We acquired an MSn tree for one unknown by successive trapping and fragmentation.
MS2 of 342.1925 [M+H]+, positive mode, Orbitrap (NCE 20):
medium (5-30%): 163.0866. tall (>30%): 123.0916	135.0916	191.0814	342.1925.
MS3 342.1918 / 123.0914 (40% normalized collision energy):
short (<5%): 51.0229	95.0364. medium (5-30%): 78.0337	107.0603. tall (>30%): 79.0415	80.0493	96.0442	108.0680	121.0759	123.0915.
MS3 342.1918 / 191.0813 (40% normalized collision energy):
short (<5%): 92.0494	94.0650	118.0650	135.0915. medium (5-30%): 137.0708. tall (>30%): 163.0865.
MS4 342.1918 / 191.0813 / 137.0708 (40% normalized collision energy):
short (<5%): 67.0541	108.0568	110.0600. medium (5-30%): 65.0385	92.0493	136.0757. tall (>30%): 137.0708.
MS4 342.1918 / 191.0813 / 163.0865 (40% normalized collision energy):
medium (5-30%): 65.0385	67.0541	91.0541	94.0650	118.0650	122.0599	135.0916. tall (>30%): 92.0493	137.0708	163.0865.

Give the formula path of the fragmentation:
C18H24N5O2+, minus C11H13N3O2 gives C7H11N2+
C18H24N5O2+, minus C8H13N3 gives C10H11N2O2+, minus C3H2O gives C7H9N2O+
C18H24N5O2+, minus C8H13N3 gives C10H11N2O2+, minus CO gives C9H11N2O+
Formula: C18H23N5O2
Translate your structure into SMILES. CC(C(=O)NCc1cccnc1N(C)C)n1nc2c(cc1=O)CCC2
